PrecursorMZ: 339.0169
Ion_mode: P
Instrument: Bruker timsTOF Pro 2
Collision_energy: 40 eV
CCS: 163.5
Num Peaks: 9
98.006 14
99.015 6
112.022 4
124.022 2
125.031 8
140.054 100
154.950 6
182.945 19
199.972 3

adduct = [M+H]+
neutral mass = 338.0088
precursor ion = C14H16BrN2OS+
fragments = 199.972 C7H7BrNO+; 182.945 C7H4BrO+; 154.950 C6H4Br+; 140.054 C7H10NS+; 125.031 C6H7NS+; 112.022 C5H6NS+
formula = C14H15BrN2OS
rdbe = 8
groups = amide; benzene ring; thiazole; aryl bromide
smiles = CCC(C)(NC(=O)c1ccccc1Br)c1nccs1
